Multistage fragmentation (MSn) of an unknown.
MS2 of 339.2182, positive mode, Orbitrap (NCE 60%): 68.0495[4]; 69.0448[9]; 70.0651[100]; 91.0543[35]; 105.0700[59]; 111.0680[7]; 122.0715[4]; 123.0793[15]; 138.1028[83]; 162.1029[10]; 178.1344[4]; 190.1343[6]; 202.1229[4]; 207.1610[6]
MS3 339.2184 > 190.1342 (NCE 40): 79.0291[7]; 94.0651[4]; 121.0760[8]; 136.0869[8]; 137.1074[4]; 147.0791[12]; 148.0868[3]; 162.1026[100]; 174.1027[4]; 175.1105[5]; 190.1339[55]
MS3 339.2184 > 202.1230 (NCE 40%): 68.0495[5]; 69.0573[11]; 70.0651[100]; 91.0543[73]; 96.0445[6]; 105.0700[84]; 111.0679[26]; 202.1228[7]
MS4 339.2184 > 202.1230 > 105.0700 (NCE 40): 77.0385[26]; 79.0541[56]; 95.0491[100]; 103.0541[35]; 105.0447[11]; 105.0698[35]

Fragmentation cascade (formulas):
C20H27N4O+ -(C9H11NO)-> C11H16N3+
C20H27N4O+ -(C7H11N3)-> C13H16NO+ -(C5H7NO)-> C8H9+
Q: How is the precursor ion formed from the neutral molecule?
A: [M+H]+
Q: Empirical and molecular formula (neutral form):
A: C20H26N4O
Q: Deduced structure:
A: CC(C)c1nccc(NC2CCN(C(=O)CCc3ccccc3)C2)n1
